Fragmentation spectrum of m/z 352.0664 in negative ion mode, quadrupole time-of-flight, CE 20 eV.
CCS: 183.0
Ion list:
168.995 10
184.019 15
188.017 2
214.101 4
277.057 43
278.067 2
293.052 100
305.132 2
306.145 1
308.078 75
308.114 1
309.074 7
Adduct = [M-H]-
Neutral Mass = 353.0733
Precursor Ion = C16H15FNO5S-
Fragments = 308.078 C15H15FNO3S-
Neutral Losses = CO2 (carbon dioxide) to 308.078
Formula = C16H16FNO5S
Rdbe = 9
Groups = carboxylic acid, methoxy, aniline nitrogen, sulfonamide, benzene ring, aryl fluoride
Smiles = COc1ccc(CC(=O)O)cc1S(=O)(=O)Nc1cc(C)ccc1F
